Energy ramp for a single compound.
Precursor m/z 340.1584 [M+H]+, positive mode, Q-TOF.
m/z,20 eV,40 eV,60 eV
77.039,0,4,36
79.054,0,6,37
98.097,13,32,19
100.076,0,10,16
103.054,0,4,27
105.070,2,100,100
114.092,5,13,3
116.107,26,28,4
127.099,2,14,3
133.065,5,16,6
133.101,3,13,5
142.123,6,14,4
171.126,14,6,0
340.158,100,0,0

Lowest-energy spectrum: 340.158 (C17H26NO4S+) on top. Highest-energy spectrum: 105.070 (C8H9+) on top.
1. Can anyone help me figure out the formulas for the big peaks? 171.126 C9H17NO2+, 142.123 C8H16NO+, 127.099 C7H13NO+, 116.107 C6H14NO+, 114.092 C6H12NO+, 105.070 C8H9+, 103.054 C8H7+, 100.076 C5H10NO+
2. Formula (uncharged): C17H25NO4S
3. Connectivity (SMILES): Cc1ccc(S(=O)(=O)C(C)C(=O)N2CC(C)OC(C)C2)c(C)c1
4. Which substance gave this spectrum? 2-(2,4-dimethylbenzenesulfonyl)-1-(2,6-dimethylmorpholin-4-yl)propan-1-one
